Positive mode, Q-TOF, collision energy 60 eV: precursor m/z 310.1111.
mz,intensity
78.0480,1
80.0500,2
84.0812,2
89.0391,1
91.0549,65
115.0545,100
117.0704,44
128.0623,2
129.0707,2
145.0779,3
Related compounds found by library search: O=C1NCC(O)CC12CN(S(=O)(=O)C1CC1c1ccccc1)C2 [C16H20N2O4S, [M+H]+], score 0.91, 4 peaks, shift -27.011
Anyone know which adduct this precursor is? [M+H]+
Formula: C15H19NO4S
Write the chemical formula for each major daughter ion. 117.0704 C9H9+, 115.0545 C9H7+, 91.0549 C7H7+
Diagnostic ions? 91.0549 = benzyl/tropylium
Functional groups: carboxylic acid, sulfonamide, benzene ring
Structure, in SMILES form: O=C(O)CN(C1CCC1)S(=O)(=O)c1ccc2c(c1)CCC2
